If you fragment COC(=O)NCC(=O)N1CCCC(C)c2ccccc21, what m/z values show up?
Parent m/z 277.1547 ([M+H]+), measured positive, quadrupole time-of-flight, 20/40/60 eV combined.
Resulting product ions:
ABUNDANT [> 30 %]: m/z 277.155 [C15H21N2O3+], 245.129 [C14H17N2O2+], 162.128 [C11H16N+], 118.065 [C8H8N+], 88.040 [C3H6NO2+]
LESS ABUNDANT [5–30 %]: m/z 174.128 [C12H16N+], 161.120 [C11H15N+], 146.097 [C10H12N+], 146.060 [C9H8NO+], 132.081 [C9H10N+], 120.081 [C8H10N+], 116.035 [C4H6NO3+], 106.066 [C7H8N+], 94.066 [C6H8N+], 91.055 [C7H7+]
LOW ABUNDANCE [≤ 5 %]: m/z 144.081 [C10H10N+], 130.065 [C9H8N+], 117.057 [C8H7N+], 103.054 [C8H7+], 77.039 [C6H5+]
CCS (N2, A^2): 161.1
